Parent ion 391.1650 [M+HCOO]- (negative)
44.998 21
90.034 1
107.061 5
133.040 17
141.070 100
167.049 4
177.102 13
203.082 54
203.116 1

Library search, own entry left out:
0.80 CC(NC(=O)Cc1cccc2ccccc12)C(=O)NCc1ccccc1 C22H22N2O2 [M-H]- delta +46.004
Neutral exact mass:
346.1681
Formulas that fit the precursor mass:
C13H29F2N2O2PS (+3.6 ppm), C22H22N2O2 (-3.8 ppm), C10H19F5N8 (+4.4 ppm); 26 CHNOPSFCl formulas within 5 ppm
What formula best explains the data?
C22H22N2O2
Resolved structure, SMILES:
CC(C)C(=O)Nc1cccc(NC(=O)Cc2cccc3ccccc23)c1
Instrument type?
Orbitrap ID-X
CE:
NCE 60
